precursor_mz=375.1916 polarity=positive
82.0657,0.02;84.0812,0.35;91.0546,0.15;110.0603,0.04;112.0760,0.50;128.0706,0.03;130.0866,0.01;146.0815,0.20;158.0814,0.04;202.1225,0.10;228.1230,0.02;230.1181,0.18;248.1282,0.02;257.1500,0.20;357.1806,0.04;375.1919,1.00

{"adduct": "[M+H]+", "neutral_mass": "374.1842", "formula": "C20H26N2O5", "fragments": "257.1500 C12H21N2O4+; 112.0760 C6H10NO+; 84.0812 C5H10N+", "smiles": "O=C(Cc1ccccc1)N1CCCC(C(=O)N2CCC(O)(C(=O)O)CC2)C1", "instrument": "Bruker timsTOF Pro 2", "collision_energy": "stepped 20/40/60 eV", "ccs": "189.1"}
